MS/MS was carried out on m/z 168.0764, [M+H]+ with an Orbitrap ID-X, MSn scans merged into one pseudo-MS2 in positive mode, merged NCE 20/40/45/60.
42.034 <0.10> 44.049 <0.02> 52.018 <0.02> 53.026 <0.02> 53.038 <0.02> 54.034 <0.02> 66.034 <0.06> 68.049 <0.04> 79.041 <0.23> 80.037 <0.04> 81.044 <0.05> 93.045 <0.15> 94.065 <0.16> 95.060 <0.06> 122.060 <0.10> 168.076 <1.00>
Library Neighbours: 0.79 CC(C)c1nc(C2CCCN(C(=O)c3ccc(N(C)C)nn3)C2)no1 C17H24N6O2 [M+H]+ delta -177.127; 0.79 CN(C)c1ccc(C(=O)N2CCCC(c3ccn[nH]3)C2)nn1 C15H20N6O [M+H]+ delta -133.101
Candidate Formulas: C7H9N3O2 (-2.1 ppm)
Formula: C7H9N3O2
Fragments: 93.045 C5H5N2+; 81.044 C4H5N2+; 80.037 C4H4N2+; 42.034 C2H4N+
Name: 6-(dimethylamino)pyridazine-3-carboxylic acid
Smiles: n1nc(N(C)C)ccc1C(=O)O
